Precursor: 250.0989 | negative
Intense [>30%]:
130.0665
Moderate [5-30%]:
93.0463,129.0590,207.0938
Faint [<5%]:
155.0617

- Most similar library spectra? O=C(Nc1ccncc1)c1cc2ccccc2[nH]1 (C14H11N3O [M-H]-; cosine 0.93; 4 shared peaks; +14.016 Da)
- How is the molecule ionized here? [M-H]-
- Formula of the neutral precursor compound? C15H13N3O
- Which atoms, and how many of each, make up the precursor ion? C15H12N3O-
- Can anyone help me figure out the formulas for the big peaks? 155.0617 C10H7N2-; 130.0665 C9H8N-; 129.0590 C9H7N-; 93.0463 C5H5N2-
- Which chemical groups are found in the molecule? amide, benzene ring, pyridine, indole
- Structural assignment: Cc1ccc2cc(C(=O)Nc3ccncc3)[nH]c2c1
- Substance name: 6-methyl-N-(pyridin-4-yl)-1H-indole-2-carboxamide
- Which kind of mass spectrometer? Bruker timsTOF Pro 2
- CE: 40 eV
- Collision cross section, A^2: 159.5
